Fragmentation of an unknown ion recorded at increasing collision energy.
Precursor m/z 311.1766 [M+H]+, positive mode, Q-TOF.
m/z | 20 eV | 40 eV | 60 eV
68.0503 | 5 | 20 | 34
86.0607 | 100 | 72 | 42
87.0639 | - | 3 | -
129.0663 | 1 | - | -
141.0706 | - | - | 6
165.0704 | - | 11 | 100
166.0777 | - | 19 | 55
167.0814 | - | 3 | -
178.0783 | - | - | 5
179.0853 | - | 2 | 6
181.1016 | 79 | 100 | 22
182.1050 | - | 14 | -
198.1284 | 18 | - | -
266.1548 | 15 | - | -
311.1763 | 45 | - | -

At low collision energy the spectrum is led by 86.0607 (C4H8NO+); at high energy, 165.0704 (C13H9+) takes over.
Which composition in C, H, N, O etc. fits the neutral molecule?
C19H22N2O2
Propose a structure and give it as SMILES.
Cc1cccc(-c2cccc(CNC(=O)C3CC(O)CN3)c2)c1
